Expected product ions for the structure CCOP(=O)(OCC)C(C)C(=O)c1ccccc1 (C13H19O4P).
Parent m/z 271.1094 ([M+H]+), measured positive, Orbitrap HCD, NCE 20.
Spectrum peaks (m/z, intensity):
(98.984, 0.060)  (117.070, 0.163)  (137.000, 0.028)  (197.036, 0.142)  (215.047, 1.000)  (225.067, 0.046)  (243.078, 0.424)  (271.109, 0.163)
